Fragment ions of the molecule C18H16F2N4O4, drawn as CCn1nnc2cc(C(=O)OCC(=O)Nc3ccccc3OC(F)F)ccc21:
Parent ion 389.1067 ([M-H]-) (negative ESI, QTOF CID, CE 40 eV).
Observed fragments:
{146.072, 100}[C8H8N3-] {190.062, 56}[C9H8N3O2-] {118.030, 6}[C7H4NO-] {118.067, 5}[C8H8N-] {118.041, 3}[C6H4N3-]
